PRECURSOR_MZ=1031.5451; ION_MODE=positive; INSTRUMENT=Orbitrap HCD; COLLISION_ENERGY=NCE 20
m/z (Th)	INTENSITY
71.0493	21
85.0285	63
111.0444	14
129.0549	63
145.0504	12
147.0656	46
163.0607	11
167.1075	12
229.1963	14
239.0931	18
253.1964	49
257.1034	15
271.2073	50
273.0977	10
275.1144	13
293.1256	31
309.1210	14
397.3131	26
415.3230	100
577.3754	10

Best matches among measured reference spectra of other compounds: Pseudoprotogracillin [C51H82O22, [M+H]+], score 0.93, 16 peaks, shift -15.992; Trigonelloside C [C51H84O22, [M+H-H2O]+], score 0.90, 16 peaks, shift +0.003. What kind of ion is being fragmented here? [M+H]+. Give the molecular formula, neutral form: C51H82O21. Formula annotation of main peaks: 577.3754 C33H53O8+; 163.0607 C6H11O5+; 147.0656 C6H11O4+; 145.0504 C6H9O4+; 129.0549 C6H9O3+; 111.0444 C6H7O2+; 85.0285 C4H5O2+; 71.0493 C4H7O+. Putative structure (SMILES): CC1=C(CCC(C)COC2OC(CO)C(O)C(O)C2O)OC2CC3C4CC=C5CC(OC6OC(CO)C(OC7OC(C)C(O)C(O)C7O)C(O)C6OC6OC(C)C(O)C(O)C6O)CCC5(C)C4CCC3(C)C12. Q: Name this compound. Pseudoprotodioscin.
